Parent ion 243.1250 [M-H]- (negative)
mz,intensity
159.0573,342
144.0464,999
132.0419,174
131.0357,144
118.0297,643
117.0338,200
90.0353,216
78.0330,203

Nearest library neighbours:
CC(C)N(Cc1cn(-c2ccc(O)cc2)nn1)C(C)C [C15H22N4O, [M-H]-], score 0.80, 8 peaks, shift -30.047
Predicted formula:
C13H16N4O
Identify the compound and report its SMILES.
Oc1ccc(-n2cc(CNCC3CC3)nn2)cc1
Instrument:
Bruker timsTOF Pro 2
CE:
60 eV
CCS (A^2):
192.6
